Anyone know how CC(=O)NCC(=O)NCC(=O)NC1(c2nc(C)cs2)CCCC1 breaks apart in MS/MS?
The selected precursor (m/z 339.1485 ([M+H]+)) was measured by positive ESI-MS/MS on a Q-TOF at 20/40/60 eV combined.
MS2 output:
strong (>30%): 166.0694 [C9H12NS+]
medium (5-30%): 100.0223 [C4H6NS+] 168.0664 339.1490 [C15H23N4O3S+]
weak (<5%): 112.0225 [C5H6NS+] 137.0302 [C7H7NS+] 138.0378 [C7H8NS+] 164.0538 [C9H10NS+]
